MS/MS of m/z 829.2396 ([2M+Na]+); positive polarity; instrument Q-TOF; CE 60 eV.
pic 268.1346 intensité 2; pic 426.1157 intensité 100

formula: C19H16F3N5O2
precursor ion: C38H32F6N10NaO4+
